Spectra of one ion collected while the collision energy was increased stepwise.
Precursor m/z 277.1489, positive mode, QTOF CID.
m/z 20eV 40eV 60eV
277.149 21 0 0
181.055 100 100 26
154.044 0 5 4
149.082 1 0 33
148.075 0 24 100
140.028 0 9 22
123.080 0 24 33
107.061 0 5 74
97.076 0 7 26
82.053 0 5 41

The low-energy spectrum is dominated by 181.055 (C7H9N4S+), the high-energy spectrum by 148.075 (C7H8N4+).
adduct	[M+H]+
fragments	181.055 C7H9N4S+; 148.075 C7H8N4+
formula	C14H20N4S
smiles	Cc1cc2nnc(SC3CCCC3(C)C)n2c(C)n1
